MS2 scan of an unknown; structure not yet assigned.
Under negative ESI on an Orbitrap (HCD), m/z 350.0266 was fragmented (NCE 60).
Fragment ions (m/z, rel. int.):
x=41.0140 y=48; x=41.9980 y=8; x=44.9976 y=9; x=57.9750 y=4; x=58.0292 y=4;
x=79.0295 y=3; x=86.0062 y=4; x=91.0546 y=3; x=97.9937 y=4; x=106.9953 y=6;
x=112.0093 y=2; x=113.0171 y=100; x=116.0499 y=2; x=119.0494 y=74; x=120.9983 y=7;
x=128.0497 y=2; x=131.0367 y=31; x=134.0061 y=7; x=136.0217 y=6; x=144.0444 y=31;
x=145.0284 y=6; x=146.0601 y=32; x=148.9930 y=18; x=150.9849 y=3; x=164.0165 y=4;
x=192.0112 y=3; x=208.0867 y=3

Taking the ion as [M-H]-, the neutral mass is 350.0266 + 1.0073 = 351.0339 Da.
At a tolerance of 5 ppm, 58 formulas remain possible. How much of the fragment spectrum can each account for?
C9H14ClN7O2S2 0.0 ppm, 99%
C15H12ClFN3O2P -0.3 ppm, 90%
C11H11F2N3O6S +0.6 ppm, 99%
C14H13N3O4S2 -2.5 ppm, 100%
C12H7F2N7O2S -3.2 ppm, 92%
We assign C14H13N3O4S2, which fits the MS/MS peaks best (-2.5 ppm; RDBE = 10).
Major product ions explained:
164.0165 C8H6NOS-, loss of C6H6N2O3S
148.9930 C7H3NOS-, loss of C7H9N2O3S
146.0601 C9H8NO-, loss of C5H4N2O3S2
131.0367 C8H5NO-, loss of C6H7N2O3S2
120.9983 C6H3NS-, loss of C8H9N2O4S
119.0494 C8H7O-, loss of C6H5N3O3S2
113.0171 C4H5N2S-, loss of C10H7NO4S
97.9937 C3H2N2S-, loss of C11H10NO4S
41.9980 CNO-, loss of C13H12N2O3S2; cyanate
Substructures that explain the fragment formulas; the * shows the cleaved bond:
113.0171 *Nc1ncc(C)s1
97.9937 *Nc1ncc(*)s1
Hit: meloxicam, C14H13N3O4S2, Cc1cnc(NC(=O)C2=C(O)c3ccccc3S(=O)(=O)N2C)s1
Compound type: Organoheterocyclic compounds > Benzothiazines
